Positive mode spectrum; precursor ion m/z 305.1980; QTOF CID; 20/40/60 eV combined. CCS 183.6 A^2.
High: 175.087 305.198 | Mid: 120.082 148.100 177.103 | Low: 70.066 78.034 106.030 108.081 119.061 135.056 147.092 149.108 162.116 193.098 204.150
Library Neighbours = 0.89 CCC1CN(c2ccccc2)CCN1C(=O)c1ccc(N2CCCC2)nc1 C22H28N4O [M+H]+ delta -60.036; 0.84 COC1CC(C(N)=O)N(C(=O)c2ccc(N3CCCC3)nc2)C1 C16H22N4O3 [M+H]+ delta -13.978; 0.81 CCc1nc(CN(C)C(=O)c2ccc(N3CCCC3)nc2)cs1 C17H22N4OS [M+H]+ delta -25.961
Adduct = [M+H]+
Formula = C16H24N4O2
Fragments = 177.103 C10H13N2O+; 175.087 C10H11N2O+; 148.100 C9H12N2+; 147.092 C9H11N2+; 135.056 C7H7N2O+; 78.034 C5H4N+; 70.066 C4H8N+
Diagnostic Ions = 70.066 = pyrrolinium (proline/pyrrolidine immonium)
Rdbe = 7
Name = 2-{4-[6-(pyrrolidin-1-yl)pyridine-3-carbonyl]piperazin-1-yl}ethan-1-ol
Smiles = O=C(c1ccc(N2CCCC2)nc1)N1CCN(CCO)CC1
